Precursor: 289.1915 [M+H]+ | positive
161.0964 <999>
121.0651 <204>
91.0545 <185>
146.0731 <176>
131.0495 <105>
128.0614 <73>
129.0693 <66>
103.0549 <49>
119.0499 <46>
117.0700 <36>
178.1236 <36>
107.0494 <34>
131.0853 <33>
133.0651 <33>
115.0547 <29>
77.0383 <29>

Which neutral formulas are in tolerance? C17H24N2O2 (+1.5 ppm), C12H25ClN6 (+4.5 ppm), C12H24F4N2O (+6.1 ppm); 9 CHNOPSFCl formulas within 10 ppm
Which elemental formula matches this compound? C17H24N2O2
Major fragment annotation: 161.0964 C11H13O+; 121.0651 C8H9O+; 91.0545 C7H7+
Give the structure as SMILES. COc1ccc(C(NC(=O)NC2(C)CCC2)C2CC2)cc1
Which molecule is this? 1-[cyclopropyl(4-methoxyphenyl)methyl]-3-(1-methylcyclobutyl)urea
Instrument: Bruker timsTOF Pro 2
Energy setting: 20/40/60 eV combined
